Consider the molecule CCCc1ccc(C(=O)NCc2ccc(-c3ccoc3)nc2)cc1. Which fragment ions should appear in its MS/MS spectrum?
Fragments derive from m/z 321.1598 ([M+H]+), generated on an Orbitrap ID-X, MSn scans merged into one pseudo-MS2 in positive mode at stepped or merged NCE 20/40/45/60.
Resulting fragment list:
mz[65.0385]=5;mz[91.0541]=20 = C7H7+;mz[95.0490]=4;mz[130.0650]=6 = C9H8N+;mz[137.0960]=3
mz[147.0803]=54 = C10H11O+;mz[158.0599]=19 = C10H8NO+;mz[321.1593]=100 = C20H21N2O2+
